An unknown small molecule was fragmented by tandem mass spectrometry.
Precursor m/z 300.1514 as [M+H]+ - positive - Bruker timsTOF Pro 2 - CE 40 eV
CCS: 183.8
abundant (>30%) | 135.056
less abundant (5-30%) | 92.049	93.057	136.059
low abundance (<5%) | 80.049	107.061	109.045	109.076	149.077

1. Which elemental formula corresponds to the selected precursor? C17H19FN3O+
2. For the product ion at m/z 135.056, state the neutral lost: C10H12FN
3. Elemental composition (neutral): C17H18FN3O
4. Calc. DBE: 10
5. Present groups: urea; benzene ring; pyridine; aryl fluoride
6. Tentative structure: O=C(NCc1cccnc1)NC1CC(c2cccc(F)c2)C1
